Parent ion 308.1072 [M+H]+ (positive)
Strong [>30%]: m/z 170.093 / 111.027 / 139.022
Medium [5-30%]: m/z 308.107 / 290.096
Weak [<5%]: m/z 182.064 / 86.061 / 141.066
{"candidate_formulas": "C14H14F5NO (+1.2 ppm), C14H17N3O3S (+2.8 ppm), C12H14FN7S (-5.3 ppm), C8H17ClF3N5O2 (-7.7 ppm); 47 CHNOPSFCl formulas within 10 ppm", "formula": "C14H17N3O3S", "groups": "amide; morpholine; thiophene", "smiles": "Cc1nnc(C2CN(C(=O)C(C)c3cccs3)CCO2)o1", "name": "1-[2-(5-methyl-1,3,4-oxadiazol-2-yl)morpholin-4-yl]-2-(thiophen-2-yl)propan-1-one", "instrument": "Bruker timsTOF Pro 2", "collision_energy": "20 eV", "ccs": "162.4"}
